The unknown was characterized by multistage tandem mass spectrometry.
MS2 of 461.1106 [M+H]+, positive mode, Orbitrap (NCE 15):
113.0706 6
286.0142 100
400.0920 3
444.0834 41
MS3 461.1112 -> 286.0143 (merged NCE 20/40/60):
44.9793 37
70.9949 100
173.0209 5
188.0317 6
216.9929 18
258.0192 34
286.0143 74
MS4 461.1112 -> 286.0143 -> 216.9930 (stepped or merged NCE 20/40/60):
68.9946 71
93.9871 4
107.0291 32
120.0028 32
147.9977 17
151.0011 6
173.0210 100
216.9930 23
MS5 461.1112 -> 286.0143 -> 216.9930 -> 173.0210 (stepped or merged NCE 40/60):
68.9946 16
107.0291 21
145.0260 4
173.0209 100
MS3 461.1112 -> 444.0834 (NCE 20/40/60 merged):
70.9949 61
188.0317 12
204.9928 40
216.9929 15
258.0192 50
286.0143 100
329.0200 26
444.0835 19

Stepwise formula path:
C18H20F3N4O5S+ -(C6H13N3O3)-> C12H7F3NO2S+
C18H20F3N4O5S+ -(H3N)-> C18H17F3N3O5S+
FORMULA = C18H19F3N4O5S
SMILES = C(=O)(NC(CCCNC(N)=O)C(=O)O)c1sc(-c2ccc(OC(F)(F)F)cc2)nc1C
